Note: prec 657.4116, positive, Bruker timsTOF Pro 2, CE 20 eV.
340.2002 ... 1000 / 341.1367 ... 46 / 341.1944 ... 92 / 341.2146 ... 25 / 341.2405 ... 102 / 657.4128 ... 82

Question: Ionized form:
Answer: [2M+Na]+
Question: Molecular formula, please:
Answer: C18H27N3O2
Question: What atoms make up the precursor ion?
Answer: C36H54N6NaO4+
Question: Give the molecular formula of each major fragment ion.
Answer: 340.2002 C18H27N3NaO2+
